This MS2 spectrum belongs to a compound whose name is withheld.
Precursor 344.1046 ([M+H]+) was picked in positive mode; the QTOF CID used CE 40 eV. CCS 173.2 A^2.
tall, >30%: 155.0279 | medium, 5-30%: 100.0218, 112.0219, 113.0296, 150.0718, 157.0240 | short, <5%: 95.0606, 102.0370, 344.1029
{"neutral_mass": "343.0966", "formula": "C15H16F3N3OS", "groups": "urea, benzene ring, thiazole, trifluoromethyl", "smiles": "C(F)(F)(F)c1ccccc1CCNC(=O)NCc1scnc1C", "name": "3-[(4-methyl-1,3-thiazol-5-yl)methyl]-1-{2-[2-(trifluoromethyl)phenyl]ethyl}urea"}
